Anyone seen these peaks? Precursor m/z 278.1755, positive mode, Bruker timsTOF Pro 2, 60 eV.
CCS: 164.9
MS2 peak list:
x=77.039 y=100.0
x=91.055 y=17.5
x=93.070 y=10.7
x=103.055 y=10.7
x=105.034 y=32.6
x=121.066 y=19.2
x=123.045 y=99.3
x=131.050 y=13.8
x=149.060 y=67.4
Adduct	[M+H]+
Diagnostic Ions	91.055 = benzyl/tropylium; 77.039 = phenyl
Formula	C16H23NO3
Rdbe	6
Groups	tertiary amine, benzene ring, piperidine
Smiles	CCOC1CCCN(Cc2ccc3c(c2)OCCO3)C1
